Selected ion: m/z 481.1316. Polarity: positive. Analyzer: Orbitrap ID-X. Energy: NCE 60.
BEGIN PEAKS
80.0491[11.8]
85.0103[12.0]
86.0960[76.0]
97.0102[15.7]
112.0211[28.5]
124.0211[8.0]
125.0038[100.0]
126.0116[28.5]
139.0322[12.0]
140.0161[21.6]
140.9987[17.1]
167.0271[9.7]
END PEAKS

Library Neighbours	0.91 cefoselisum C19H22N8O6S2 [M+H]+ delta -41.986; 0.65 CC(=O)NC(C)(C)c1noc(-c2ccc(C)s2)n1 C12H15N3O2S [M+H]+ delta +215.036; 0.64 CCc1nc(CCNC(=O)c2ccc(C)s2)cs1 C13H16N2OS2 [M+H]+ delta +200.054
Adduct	[M]+
Formula	C19H25N6O5S2+
Fragments	126.0116 C4H4N3S+; 125.0038 C4H3N3S+; 86.0960 C5H12N+
Smiles	CON=C(C(=O)NC1C(=O)N2C(C(=O)O)=C(C[N+]3(C)CCCC3)CSC12)c1csc(N)n1
Name	cefepime
